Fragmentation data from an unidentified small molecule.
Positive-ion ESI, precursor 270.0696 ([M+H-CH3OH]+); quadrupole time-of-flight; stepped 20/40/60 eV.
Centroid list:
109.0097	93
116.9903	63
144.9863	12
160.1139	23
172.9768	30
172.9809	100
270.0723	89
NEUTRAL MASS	301.0881
PRECURSOR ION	C13H14ClFNO2+
FRAGMENTS	172.9809 C7H3ClFO2+; 144.9863 C6H3ClFO+; 116.9903 C5H3ClF+; 109.0097 C6H2FO+
FORMULA	C14H17ClFNO3
RDBE	6
GROUPS	amide, phenol, methoxy, benzene ring, aryl fluoride, aryl chloride
SMILES	COC1(C(C)NC(=O)c2cc(F)c(O)c(Cl)c2)CCC1
